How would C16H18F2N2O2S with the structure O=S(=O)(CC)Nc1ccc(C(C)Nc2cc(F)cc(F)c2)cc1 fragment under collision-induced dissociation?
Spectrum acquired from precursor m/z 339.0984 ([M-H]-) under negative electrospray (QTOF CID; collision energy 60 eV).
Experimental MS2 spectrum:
128.032:100[C6H4F2N-] 108.026:33 88.020:32 118.066:20[C8H8N-] 117.059:19 116.051:5[C8H6N-] 87.012:4[C6HN-]
